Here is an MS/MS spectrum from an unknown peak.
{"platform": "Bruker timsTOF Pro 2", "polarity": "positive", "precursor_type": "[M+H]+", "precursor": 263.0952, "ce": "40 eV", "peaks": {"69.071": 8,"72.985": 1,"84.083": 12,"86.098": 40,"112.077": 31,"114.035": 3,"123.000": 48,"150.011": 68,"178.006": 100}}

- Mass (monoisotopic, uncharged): 262.0873
- Identify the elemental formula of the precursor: C14H16ClN2O+
- Top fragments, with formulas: 178.006 C9H5ClNO+; 150.011 C8H5ClN+; 86.098 C5H12N+
- Propose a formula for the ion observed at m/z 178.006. C9H5ClNO+
- Which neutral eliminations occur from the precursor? C5H11N (piperidine) to 178.006
- Peaks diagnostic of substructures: 84.083 = tetrahydropyridinium (piperidine type)
- Elemental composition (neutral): C14H15ClN2O
- Count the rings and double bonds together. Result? 8
- Which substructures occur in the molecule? amide; benzene ring; indole; piperidine; aryl chloride
- Compound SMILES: O=C(c1cc2cc(Cl)ccc2[nH]1)N1CCCCC1
